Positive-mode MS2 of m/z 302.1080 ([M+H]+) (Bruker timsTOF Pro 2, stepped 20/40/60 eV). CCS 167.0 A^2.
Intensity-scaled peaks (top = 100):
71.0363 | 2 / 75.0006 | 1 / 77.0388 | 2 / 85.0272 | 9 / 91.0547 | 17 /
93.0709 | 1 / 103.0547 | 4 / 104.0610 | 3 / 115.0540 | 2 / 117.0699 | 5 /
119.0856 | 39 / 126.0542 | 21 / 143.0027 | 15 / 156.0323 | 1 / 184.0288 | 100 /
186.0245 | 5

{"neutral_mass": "301.0997", "precursor_ion": "C14H16N5OS+", "fragments": "184.0288 C5H6N5OS+, 119.0856 C9H11+, 91.0547 C7H7+", "diagnostic_ions": "91.0547 = benzyl/tropylium", "formula": "C14H15N5OS", "rdbe": "10", "groups": "phenol; thioether; benzene ring", "smiles": "Cc1cccc(C(C)Sc2nnc3nc(O)c(C)nn23)c1", "name": "6-methyl-3-{[1-(3-methylphenyl)ethyl]sulfanyl}-[1,2,4]triazolo[4,3-b][1,2,4]triazin-7-ol"}
